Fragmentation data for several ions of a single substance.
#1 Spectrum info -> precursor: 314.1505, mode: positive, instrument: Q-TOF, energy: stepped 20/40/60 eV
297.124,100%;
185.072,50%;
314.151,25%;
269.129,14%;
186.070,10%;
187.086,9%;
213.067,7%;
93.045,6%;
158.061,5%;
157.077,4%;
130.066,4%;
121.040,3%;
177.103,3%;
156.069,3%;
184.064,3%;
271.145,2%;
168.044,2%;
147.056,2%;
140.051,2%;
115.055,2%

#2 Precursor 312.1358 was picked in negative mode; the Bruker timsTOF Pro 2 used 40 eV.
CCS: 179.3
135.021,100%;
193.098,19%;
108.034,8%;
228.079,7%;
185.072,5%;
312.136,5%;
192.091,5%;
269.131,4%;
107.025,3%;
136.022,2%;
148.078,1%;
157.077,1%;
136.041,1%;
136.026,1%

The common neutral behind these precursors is 313.1432 from 314.1505 as [M+H]+; 313.1431 from 312.1358 as [M-H]-.
Which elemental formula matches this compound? C17H19N3O3. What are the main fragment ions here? from the [M-H]- precursor, 228.079 C12H10N3O2-, 193.098 C10H13N2O2-, 185.072 C11H9N2O-, 135.021 C6H3N2O2-, 108.034 C5H4N2O-. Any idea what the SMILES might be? CCC(C)C(=O)Nc1ccc(Oc2cccc(C(N)=O)c2)nc1.
